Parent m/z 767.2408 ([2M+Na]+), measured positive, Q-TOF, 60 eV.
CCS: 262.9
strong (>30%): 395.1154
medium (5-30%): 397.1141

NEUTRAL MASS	372.1256
FORMULA	C18H20N4O3S
